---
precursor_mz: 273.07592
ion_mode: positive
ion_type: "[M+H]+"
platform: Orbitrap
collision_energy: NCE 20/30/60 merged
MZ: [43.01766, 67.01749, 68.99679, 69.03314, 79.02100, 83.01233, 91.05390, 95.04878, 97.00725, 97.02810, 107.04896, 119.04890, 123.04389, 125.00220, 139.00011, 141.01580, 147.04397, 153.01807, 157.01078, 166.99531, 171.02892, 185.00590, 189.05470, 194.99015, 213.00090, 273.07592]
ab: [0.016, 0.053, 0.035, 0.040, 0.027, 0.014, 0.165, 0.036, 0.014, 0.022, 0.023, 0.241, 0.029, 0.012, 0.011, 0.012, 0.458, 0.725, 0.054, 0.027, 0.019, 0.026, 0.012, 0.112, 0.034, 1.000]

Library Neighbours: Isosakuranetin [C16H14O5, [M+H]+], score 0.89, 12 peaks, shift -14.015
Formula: C15H12O5
Fragments: 153.01807 C7H5O4+; 147.04397 C9H7O2+; 119.04890 C8H7O+; 95.04878 C6H7O+; 91.05390 C7H7+
Np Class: Shikimates and Phenylpropanoids > Flavonoids
Smiles: Oc1cc(O)cc(O)c1C(=O)C=Cc1ccc(O)cc1
Name: naringenin chalcone
Reported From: Streptomyces venezuelae, Salvia xalapensis, Salvia leucantha and 10 more
